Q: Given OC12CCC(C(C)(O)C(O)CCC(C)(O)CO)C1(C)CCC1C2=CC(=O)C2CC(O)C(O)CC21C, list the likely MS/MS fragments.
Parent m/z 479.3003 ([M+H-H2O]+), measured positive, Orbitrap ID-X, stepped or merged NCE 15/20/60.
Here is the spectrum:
479.2989	31	C27H43O7+
461.2902	54	C27H41O6+
443.2795	59	C27H39O5+
301.1803	100	C19H25O3+
163.0389	98
145.0285	19
135.0437	24	C8H7O2+
115.0755	24	C6H11O2+
69.0697	32	C5H9+
